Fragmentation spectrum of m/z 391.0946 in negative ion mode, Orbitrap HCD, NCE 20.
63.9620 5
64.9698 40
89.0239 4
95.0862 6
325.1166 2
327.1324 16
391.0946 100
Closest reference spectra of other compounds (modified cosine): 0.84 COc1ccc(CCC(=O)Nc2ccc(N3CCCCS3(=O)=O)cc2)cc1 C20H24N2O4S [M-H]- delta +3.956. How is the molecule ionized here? [M-H]-. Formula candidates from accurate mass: C16H19F3N2O4S (+0.3 ppm), C9H19F3N8O2S2 (-1.5 ppm), C17H22ClFO7 (-4.9 ppm); 98 CHNOPSFCl formulas within 5 ppm. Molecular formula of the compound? C16H19F3N2O4S. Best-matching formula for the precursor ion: C16H18F3N2O4S-. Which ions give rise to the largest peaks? 327.1324 C16H18F3N2O2-, 95.0862 C7H11-, 64.9698 HO2S-, 63.9620 O2S-. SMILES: O=C(NCc1ccc(OCC(F)(F)F)nc1)C1CC12CCS(=O)(=O)CC2.
